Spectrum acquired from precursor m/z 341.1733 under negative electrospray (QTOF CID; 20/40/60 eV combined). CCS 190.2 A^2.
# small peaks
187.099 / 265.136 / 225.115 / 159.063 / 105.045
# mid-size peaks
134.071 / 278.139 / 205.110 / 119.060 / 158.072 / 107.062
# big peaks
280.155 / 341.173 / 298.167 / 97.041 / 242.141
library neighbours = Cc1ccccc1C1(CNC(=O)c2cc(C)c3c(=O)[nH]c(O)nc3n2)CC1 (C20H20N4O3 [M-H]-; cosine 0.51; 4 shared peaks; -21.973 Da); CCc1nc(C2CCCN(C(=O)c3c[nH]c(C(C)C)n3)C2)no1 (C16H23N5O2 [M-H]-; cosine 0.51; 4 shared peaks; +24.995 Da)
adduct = [M-H]-
neutral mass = 342.1804
candidate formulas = C17H22N6O2 (+0.4 ppm), C14H31FN2O2S2 (-1.5 ppm), C11H24F2N6O4 (-6.2 ppm), C9H27ClN10S (-6.9 ppm); 42 CHNOPSFCl formulas within 10 ppm
formula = C17H22N6O2
fragments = 225.115 C13H13N4-; 205.110 C10H13N4O-; 187.099 C10H11N4-; 134.071 C7H8N3-; 119.060 C7H7N2-; 107.062 C6H7N2-; 97.041 C4H5N2O-
rdbe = 10
groups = urea; pyrimidine
smiles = CCc1nc(C2(NC(=O)Nc3cnc(C4CC4)nc3)CCCC2)no1
name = 1-(2-cyclopropylpyrimidin-5-yl)-3-[1-(5-ethyl-1,2,4-oxadiazol-3-yl)cyclopentyl]urea
